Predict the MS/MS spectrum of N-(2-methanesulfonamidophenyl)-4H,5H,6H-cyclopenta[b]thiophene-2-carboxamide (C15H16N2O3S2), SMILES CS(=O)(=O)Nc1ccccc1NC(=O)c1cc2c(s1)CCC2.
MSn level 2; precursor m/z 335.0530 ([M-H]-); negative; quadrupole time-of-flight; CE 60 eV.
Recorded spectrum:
  239.0642, 4
  133.0413, 100
  123.0279, 62
  122.0190, 4
  121.0107, 5
  78.9876, 33
  63.9634, 36
